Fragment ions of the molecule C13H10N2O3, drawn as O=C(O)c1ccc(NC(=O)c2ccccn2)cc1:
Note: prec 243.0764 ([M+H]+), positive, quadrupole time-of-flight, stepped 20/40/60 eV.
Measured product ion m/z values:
243.0772 / 8 (C13H11N2O3+)
225.0662 / 33 (C13H9N2O2+)
120.0449 / 58 (C7H6NO+)
106.0293 / 26 (C6H4NO+)
92.0498 / 9 (C6H6N+)
78.0342 / 100 (C5H4N+)
65.0390 / 2
CCS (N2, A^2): 157.8
